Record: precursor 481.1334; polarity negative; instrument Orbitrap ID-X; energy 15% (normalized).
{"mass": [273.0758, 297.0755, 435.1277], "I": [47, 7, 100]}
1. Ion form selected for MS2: [M+HCOO]-
2. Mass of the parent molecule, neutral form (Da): 436.1369
3. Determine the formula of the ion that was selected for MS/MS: C22H25O12-
4. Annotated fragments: 435.1277 C21H23O10-, 297.0755 C17H13O5-, 273.0758 C15H13O5-
5. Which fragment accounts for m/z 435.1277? C21H23O10-
6. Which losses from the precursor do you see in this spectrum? CH2O2 (formic acid from the adduct) to 435.1277
7. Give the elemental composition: C21H24O10
8. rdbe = 10
9. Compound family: Phenylpropanoids and polyketides > Flavonoids > Flavonoid glycosides
10. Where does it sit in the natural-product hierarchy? Shikimates and Phenylpropanoids / Flavonoids / Chalcones
11. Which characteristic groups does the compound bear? ketone; phenol; alcohol; glycoside; benzene ring
12. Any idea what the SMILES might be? O=C(CCc1ccc(O)cc1)c1c(O)cc(OC2OC(CO)C(O)C(O)C2O)cc1O
13. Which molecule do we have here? Trilobatin
